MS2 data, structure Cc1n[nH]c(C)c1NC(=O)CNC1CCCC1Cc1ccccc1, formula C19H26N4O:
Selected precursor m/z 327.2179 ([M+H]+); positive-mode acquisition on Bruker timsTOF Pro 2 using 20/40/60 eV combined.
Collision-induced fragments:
# strong (30-100%)
327.219 [C19H27N4O+] / 169.109 [C7H13N4O+] / 112.088 [C5H10N3+] / 91.055 [C7H7+]
# medium (5-30%)
95.061 [C5H7N2+] / 188.144 [C13H18N+] / 117.071 [C9H9+]
# weak (0-5%)
124.087 [C6H10N3+] / 159.118 [C12H15+] / 81.070 [C6H9+] / 122.072 [C6H8N3+] / 115.055 [C9H7+]
CCS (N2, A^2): 179.3
